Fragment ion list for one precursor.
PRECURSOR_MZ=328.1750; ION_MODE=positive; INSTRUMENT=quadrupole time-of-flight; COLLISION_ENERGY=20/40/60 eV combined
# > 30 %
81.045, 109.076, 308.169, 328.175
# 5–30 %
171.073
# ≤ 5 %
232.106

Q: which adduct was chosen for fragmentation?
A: [M+H]+
Q: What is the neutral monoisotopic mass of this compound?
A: 327.1671
Q: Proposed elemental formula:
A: C15H20F3N5
Q: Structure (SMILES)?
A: CCn1cc(CNCC2CCc3nc(C(F)(F)F)cn3C2)cn1
